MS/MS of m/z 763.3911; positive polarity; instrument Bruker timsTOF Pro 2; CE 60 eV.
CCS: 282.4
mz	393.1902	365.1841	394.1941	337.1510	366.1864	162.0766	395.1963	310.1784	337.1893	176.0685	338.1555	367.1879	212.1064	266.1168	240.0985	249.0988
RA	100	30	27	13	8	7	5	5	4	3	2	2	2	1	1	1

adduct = [2M+Na]+
neutral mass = 370.2005
formula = C20H26N4O3
precursor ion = C40H52N8NaO6+
fragments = 393.1902 C20H26N4NaO3+
rdbe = 10
smiles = COc1ccccc1C1(CNC(=O)c2cn(CC3(C)COC3)nn2)CCC1
